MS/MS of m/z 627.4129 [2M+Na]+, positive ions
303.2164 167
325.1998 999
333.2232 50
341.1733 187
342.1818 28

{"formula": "C17H26N4O", "precursor_ion": "C34H52N8NaO2+", "rdbe": "7", "instrument": "Bruker timsTOF Pro 2", "collision_energy": "20 eV", "ccs": "247.0"}
